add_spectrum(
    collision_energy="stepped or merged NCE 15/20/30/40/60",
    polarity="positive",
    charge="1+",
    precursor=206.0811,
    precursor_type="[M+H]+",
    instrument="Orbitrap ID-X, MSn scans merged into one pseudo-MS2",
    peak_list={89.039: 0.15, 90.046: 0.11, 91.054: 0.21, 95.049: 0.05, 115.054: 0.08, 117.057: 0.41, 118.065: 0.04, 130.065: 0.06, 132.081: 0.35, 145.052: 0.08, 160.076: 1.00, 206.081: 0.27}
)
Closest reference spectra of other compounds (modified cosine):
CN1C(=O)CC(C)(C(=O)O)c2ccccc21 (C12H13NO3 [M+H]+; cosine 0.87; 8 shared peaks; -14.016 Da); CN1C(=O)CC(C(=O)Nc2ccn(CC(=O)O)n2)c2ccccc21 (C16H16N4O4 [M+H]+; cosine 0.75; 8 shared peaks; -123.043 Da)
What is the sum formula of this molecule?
C11H11NO3
Proposed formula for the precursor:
C11H12NO3+
Can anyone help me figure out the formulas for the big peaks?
160.076 C10H10NO+, 132.081 C9H10N+, 117.057 C8H7N+
Which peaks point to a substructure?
91.054 = benzyl/tropylium
Detected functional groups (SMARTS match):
carboxylic acid, lactam, benzene ring
Compound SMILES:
C1(C(=O)O)CC(=O)N(C)c2ccccc21
